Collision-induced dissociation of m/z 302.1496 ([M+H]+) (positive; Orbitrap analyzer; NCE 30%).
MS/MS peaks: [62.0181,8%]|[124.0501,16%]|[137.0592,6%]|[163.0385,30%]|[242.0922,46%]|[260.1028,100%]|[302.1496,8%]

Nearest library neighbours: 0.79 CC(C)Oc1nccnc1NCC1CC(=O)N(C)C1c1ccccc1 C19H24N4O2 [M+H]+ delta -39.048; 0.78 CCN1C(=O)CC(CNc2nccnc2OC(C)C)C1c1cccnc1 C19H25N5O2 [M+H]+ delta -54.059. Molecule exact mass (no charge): 301.1426. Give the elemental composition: C16H19N3O3. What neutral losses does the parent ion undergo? C3H6 (propene) to 260.1028. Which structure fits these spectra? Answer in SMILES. Cc1cc(NC(=O)c2ccc3c(c2)OCCO3)n(C(C)C)n1.
